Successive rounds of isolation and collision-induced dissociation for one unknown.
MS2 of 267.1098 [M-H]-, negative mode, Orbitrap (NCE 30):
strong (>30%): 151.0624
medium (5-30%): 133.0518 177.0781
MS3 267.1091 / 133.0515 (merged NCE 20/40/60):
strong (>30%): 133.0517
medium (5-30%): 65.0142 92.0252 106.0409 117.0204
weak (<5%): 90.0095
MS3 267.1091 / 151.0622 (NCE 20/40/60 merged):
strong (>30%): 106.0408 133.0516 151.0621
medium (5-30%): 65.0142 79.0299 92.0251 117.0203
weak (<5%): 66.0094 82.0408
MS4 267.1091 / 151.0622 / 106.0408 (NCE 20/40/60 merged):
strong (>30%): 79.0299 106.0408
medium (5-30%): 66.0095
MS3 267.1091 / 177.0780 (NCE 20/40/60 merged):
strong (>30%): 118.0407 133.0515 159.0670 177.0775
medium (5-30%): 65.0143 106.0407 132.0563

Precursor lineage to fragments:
C11H15N4O4-, minus C5H10O4 gives C6H5N4-
C11H15N4O4-, minus C5H8O3 gives C6H7N4O-, minus CH3NO gives C5H4N3-
C11H15N4O4-, minus C3H6O3 gives C8H9N4O-
Formula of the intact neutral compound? C11H16N4O4
Predicted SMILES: OCC1OC(n2cnc3c2NC=NCC3O)CC1O
Identify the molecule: pentostatin
Organisms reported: Streptomyces antibioticus, Aspergillus nidulans
